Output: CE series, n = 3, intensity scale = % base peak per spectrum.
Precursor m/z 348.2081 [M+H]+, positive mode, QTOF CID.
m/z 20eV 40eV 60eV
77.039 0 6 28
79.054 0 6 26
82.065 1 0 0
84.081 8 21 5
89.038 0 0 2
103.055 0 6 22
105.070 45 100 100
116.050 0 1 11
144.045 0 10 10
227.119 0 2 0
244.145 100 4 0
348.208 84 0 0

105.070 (C8H9+) becomes the base peak at high energy, while 244.145 (C14H18N3O+) holds that role at low energy.
1. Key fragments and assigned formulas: 244.145 C14H18N3O+, 144.045 C9H6NO+, 116.050 C8H6N+, 105.070 C8H9+, 103.055 C8H7+, 84.081 C5H10N+, 79.054 C6H7+, 77.039 C6H5+
2. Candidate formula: C22H25N3O
3. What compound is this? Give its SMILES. CC(c1ccccc1)N1CCC(NC(=O)c2cccc(CC#N)c2)CC1
